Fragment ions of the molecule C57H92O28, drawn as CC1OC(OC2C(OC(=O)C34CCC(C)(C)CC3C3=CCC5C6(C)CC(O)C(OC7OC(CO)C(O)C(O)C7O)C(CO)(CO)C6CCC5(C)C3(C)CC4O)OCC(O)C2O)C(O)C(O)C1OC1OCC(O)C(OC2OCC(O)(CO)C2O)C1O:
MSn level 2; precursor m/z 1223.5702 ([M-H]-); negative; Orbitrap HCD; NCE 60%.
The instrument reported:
mz,intensity,formula
71.013,999,C3H3O2-
73.029,519,C3H5O2-
85.029,884,C4H5O2-
89.024,511,C3H5O3-
101.024,620,C4H5O3-
113.024,727,C5H5O3-
131.034,495,C5H7O4-
143.035,518,C6H7O4-
